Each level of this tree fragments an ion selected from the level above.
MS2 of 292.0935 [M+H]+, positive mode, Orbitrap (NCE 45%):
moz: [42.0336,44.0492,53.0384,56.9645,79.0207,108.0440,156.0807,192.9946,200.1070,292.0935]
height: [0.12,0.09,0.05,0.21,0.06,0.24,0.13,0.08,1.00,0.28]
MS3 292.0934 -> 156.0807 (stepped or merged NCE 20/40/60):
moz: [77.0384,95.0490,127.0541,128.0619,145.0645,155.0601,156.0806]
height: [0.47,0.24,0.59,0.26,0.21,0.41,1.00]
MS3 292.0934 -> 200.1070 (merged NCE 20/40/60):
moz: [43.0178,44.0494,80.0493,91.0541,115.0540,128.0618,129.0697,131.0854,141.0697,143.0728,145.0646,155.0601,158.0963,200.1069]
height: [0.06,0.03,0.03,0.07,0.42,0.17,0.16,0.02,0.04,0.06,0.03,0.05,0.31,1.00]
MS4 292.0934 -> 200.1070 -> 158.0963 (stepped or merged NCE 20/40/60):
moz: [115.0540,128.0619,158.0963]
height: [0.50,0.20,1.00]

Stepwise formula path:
C13H14N3O5+ -(N2O4)-> C13H14NO+ -(C2H2O)-> C11H12N+
Formula: C13H13N3O5
Smiles: CC(=O)N1CC2CC(C1)c1cc([N+](=O)[O-])c([N+](=O)[O-])cc12
